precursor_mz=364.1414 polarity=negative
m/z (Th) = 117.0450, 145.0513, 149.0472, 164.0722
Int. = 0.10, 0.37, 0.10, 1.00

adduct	[M-H]-
neutral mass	365.1488
formula	C19H19N5O3
fragments	164.0722 C9H10NO2-; 149.0472 C6H5N4O-; 145.0513 C7H5N4-
smiles	COc1ccc2c(c1)N(C(=O)C(C)n1nnc(-c3ccccc3)n1)CCO2
instrument	Bruker timsTOF Pro 2
collision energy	20 eV
ccs	183.4
